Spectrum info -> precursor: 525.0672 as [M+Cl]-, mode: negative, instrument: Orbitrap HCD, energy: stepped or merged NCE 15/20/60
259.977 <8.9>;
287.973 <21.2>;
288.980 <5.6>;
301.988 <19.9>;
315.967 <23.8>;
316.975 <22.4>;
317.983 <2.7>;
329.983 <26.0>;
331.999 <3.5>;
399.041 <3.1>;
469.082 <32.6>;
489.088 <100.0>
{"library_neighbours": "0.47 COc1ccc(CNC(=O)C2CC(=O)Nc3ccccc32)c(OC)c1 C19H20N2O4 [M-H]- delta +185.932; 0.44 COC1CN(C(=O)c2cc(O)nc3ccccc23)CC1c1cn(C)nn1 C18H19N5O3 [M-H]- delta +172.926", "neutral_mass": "490.0975", "candidate_formulas": "C13H23F5N4O6S2 (-0.2 ppm), C23H21Cl2FN4O3 (+0.7 ppm), C14H28ClN6O5PS2 (-2.2 ppm), C16H31ClF3O5PS2 (-2.7 ppm), C13H27Cl2F2N4O7P (+3.2 ppm); 259 CHNOPSFCl formulas within 5 ppm", "formula": "C23H21Cl2FN4O3", "fragments": "489.088 C23H20Cl2FN4O3-, 469.082 C23H19Cl2N4O3-, 329.983 C15H6Cl2N3O2-", "groups": "amide, methoxy, aniline nitrogen, benzene ring, piperidine, pyrimidine, aryl fluoride", "name": "Poziotinib", "smiles": "C=CC(=O)N1CCC(Oc2cc3c(Nc4ccc(Cl)c(Cl)c4F)ncnc3cc2OC)CC1"}
